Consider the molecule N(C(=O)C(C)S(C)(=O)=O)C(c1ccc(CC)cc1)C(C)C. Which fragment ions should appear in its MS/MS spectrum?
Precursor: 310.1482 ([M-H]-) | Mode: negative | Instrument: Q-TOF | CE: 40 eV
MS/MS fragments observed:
- +++ above 30% of base peak: 107.0167 78.9853
- ++ 5-30%: 91.9932 63.9620
Ion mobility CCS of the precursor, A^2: 187.7
